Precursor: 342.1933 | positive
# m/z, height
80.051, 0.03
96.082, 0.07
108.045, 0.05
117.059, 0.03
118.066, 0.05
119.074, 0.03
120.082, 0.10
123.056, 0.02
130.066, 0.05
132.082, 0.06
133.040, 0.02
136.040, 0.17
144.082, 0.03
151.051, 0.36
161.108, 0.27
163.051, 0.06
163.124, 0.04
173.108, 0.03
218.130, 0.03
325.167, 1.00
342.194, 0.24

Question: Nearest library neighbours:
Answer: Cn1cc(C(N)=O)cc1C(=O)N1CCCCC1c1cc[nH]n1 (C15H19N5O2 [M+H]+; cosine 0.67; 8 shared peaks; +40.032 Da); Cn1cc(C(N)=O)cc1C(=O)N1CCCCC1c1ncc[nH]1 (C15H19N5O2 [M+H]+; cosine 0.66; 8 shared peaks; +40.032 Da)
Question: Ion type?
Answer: [M+H]+
Question: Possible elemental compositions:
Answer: C12H29Cl2N7 (-0.4 ppm), C18H23N5O2 (+2.5 ppm), C14H31NO6S (-3.5 ppm), C13H21F2N9 (-8.1 ppm), C12H28ClN5O4 (+8.9 ppm); 32 CHNOPSFCl formulas within 10 ppm
Question: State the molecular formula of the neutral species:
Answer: C18H23N5O2
Question: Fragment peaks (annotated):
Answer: 325.167 C18H21N4O2+; 163.051 C8H7N2O2+; 161.108 C10H13N2+; 151.051 C7H7N2O2+; 136.040 C7H6NO2+; 132.082 C9H10N+; 120.082 C8H10N+; 96.082 C6H10N+
Question: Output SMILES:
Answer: CN1CCC(CNC(=O)c2cc(C(N)=O)cn2C)C1c1cccnc1
Question: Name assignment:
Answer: 1-methyl-N2-{[(2R,3S)-1-methyl-2-(pyridin-3-yl)pyrrolidin-3-yl]methyl}-1H-pyrrole-2,4-dicarboxamide
Question: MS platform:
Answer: Bruker timsTOF Pro 2
Question: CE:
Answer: 20/40/60 eV combined
Question: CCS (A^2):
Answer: 187.6
